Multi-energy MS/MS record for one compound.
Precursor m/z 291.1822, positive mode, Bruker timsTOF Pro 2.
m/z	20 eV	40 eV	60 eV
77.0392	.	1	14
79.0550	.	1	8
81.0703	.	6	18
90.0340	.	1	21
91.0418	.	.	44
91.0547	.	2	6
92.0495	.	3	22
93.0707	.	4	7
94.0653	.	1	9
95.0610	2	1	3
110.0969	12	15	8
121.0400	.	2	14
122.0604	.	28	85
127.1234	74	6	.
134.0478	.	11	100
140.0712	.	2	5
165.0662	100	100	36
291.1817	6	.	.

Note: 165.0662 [C8H9N2O2+] is the top peak at low CE, replaced by 134.0478 [C7H6N2O+] once the energy is high.
Determine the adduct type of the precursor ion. [M+H]+
Label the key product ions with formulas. 165.0662 C8H9N2O2+, 134.0478 C7H6N2O+, 127.1234 C7H15N2+, 122.0604 C7H8NO+, 121.0400 C6H5N2O+, 110.0969 C7H12N+, 92.0495 C6H6N+, 91.0418 C6H5N+
What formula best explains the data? C15H22N4O2
SMILES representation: COCc1ccnc(NC(=O)N2CC(N)C3(CCC3)C2)c1
